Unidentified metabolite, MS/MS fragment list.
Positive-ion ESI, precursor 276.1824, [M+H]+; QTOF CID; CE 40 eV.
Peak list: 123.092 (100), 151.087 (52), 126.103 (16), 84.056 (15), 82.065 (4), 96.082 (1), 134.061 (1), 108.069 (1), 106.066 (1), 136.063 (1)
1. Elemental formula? C14H21N5O
2. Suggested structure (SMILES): Cc1nn(C)c(C)c1CC(=O)Nc1cc(C(C)C)n[nH]1
